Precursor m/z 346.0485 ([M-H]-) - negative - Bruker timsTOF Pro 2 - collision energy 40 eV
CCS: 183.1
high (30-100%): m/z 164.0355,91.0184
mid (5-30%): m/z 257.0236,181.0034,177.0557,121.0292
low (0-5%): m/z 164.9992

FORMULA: C17H14ClNO5
FRAGMENTS: 177.0557 C10H9O3-; 164.9992 C8H4ClNO-; 164.0355 C8H6NO3-; 121.0292 C7H5O2-; 91.0184 C6H3O-
SMILES: O=C(O)CC(NC(=O)c1cccc2c1OCO2)c1cccc(Cl)c1
